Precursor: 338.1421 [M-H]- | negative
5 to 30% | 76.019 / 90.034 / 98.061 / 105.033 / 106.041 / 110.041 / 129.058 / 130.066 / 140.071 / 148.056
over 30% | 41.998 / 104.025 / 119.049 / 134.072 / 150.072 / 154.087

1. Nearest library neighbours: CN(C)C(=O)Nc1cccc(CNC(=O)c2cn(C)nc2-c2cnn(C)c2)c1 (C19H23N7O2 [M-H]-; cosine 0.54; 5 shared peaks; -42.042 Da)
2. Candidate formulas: C18H18FN5O (-0.5 ppm), C15H27F2NOS2 (-2.5 ppm), C20H22ClN3 (-2.5 ppm), C15H19F2N5O2 (-3.8 ppm); 21 CHNOPSFCl formulas within 5 ppm
3. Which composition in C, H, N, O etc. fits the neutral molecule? C18H18FN5O
4. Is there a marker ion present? 41.998 = cyanate
5. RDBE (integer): 12
6. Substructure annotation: amide, benzene ring, pyrazole, aryl fluoride
7. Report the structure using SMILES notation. Cn1cc(-c2nn(C)cc2C(=O)Nc2ccc(F)c(C3CC3)c2)cn1
8. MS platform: Orbitrap ID-X
9. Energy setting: 60% (normalized)
